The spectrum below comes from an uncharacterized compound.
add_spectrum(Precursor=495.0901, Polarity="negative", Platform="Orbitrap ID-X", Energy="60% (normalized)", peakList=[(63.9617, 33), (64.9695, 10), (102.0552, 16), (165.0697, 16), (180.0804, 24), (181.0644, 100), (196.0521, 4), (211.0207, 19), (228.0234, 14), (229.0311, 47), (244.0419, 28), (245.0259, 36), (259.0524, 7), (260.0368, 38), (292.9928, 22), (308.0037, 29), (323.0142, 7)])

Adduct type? [M-H]-. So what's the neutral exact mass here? 496.0974. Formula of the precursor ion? C21H23N2O8S2-. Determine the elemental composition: C21H24N2O8S2. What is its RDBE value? 11. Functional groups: carboxylic acid; sulfonamide; benzene ring. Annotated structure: CCC(NS(=O)(=O)c1ccc2c(c1)Cc1cc(S(=O)(=O)NC(CC)C(=O)O)ccc1-2)C(=O)O.
